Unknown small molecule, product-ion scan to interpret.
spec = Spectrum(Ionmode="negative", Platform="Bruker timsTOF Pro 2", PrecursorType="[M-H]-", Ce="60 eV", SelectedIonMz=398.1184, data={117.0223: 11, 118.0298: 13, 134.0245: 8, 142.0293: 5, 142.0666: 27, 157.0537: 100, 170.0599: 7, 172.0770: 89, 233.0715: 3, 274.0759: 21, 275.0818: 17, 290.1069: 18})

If [M-H]- is correct, the neutral compound is 398.1184 + 1.0073 = 399.1257 Da.
Entry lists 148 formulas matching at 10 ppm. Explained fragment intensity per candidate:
C18H15F2N7O2 +0.4 ppm, 100%
C20H21N3O4S +1.0 ppm, 100%
C12H17N9O7 +1.5 ppm, 100%
C15H19ClF5N5 +1.9 ppm, 100%
Tie-break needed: C20H21N3O4S = C12H17N9O7 on fragment coverage. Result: C20H21N3O4S (+1.0 ppm, RDBE 12).
Consistent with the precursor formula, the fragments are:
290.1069 C18H14N2O2-, loss of C2H6NO2S
275.0818 C17H11N2O2-, loss of C3H9NO2S
274.0759 C17H10N2O2-, loss of C3H10NO2S
172.0770 C11H10NO-, loss of C9H10N2O3S
142.0666 C10H8N-, loss of C10H12N2O4S
Pieces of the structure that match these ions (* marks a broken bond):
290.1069 *c1ccc(NC(=O)c2cc(C)nc3ccc(OC)cc23)cc1
172.0770 *c1cc(C)nc2ccc(OC)cc12
142.0666 *c1ccc2nc(C)cc(*)c2c1
Identified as N-[4-(dimethylsulfamoyl)phenyl]-6-methoxy-2-methylquinoline-4-carboxamide (C20H21N3O4S); SMILES: COc1ccc2nc(C)cc(C(=O)Nc3ccc(S(=O)(=O)N(C)C)cc3)c2c1
